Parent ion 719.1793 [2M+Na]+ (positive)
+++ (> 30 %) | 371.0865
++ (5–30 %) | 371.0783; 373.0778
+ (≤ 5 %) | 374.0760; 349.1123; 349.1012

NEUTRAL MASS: 348.0944
FORMULA: C17H17FN2O3S
INSTRUMENT: Bruker timsTOF Pro 2
COLLISION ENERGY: 20 eV
CCS: 263.3
